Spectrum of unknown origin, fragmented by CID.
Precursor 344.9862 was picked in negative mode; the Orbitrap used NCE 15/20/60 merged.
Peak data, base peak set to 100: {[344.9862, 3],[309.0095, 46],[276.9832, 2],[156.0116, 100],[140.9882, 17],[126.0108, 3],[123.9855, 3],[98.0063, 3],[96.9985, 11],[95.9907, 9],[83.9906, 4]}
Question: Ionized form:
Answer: [M+Cl]-
Question: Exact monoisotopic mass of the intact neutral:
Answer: 310.0179
Question: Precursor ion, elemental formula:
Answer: C13H11Cl2N2O3S-
Question: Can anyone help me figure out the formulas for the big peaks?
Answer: 309.0095 C13H10ClN2O3S-; 96.9985 C4H3NS-; 95.9907 C4H2NS-
Question: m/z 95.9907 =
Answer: C4H2NS-
Question: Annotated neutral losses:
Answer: ClH (hydrogen chloride) to 309.0095
Question: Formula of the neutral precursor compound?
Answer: C13H11ClN2O3S
Question: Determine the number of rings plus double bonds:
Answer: 9
Question: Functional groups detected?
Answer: ester; methoxy; urea; benzene ring; thiophene; aryl chloride
Question: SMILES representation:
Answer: O=C(OC)c1sccc1NC(=O)Nc1ccc(Cl)cc1
